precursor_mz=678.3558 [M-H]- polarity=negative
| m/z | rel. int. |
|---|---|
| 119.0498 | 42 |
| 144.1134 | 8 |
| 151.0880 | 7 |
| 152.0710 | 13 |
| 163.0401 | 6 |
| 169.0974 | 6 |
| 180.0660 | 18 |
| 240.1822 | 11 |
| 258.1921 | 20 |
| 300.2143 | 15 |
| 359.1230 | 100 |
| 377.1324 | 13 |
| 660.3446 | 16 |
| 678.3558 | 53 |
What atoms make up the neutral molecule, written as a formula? C30H49N9O9
Is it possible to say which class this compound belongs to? Carboxylic acids and derivatives / Amino acids, peptides, and analogues
Functional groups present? carboxylic acid, amide, phenol, primary amine, guanidine, benzene ring
Structural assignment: CC(C)C(NC(=O)C(CC(=O)O)NC(=O)C(CCCCN)NC(=O)C(N)CCCN=C(N)N)C(=O)NC(Cc1ccc(O)cc1)C(=O)O
Compound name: Thymopentin
MS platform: Orbitrap ID-X
Which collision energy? NCE 20/30/60 merged
